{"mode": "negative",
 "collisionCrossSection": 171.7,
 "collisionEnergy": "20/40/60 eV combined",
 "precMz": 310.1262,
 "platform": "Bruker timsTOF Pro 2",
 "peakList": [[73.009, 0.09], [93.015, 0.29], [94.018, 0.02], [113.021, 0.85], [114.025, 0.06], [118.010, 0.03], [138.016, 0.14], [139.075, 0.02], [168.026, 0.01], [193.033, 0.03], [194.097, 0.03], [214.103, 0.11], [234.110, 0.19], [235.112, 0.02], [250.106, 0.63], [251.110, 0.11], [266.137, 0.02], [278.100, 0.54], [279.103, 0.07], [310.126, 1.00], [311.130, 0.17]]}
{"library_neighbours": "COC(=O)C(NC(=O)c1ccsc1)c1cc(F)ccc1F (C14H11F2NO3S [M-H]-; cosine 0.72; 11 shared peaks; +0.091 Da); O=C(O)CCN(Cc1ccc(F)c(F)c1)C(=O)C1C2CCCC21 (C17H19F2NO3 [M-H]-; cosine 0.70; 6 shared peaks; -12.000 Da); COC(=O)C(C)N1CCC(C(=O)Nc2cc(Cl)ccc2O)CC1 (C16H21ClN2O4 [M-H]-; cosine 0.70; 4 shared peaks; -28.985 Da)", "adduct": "[M-H]-", "formula": "C16H19F2NO3", "smiles": "COC(=O)C1(NC(=O)c2ccc(F)c(F)c2)CCC(C)CC1"}
